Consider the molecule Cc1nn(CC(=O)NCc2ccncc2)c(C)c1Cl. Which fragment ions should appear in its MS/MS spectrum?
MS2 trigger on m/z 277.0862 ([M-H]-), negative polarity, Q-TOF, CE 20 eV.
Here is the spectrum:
intense (30-100%) | 105.046 [C6H5N2-], 129.023 [C5H6ClN2-], 133.040 [C7H5N2O-], 277.088 [C13H14ClN4O-]
moderate (5-30%) | 143.037
faint (0-5%) | 143.046, 147.054, 147.061
Ion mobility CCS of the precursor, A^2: 166.9
